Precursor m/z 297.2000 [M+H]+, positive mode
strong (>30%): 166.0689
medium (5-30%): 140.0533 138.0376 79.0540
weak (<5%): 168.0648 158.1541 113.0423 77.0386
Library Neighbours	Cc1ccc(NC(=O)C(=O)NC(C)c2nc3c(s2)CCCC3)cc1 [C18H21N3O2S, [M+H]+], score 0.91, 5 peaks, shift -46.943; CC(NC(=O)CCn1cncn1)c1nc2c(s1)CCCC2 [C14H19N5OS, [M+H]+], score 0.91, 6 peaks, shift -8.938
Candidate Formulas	C16H28N2OS (+1.7 ppm), C14H30FO3P (+3.6 ppm), C12H28N2O6 (-6.8 ppm), C18H29ClO (+6.9 ppm), C17H29O2P (+7.5 ppm); 14 CHNOPSFCl formulas within 10 ppm
Formula	C16H28N2OS
Smiles	CC(C)CCC(CO)NC(C)c1nc2c(s1)CCCC2
Instrument	Bruker timsTOF Pro 2
Collision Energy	40 eV
Ccs	175.6
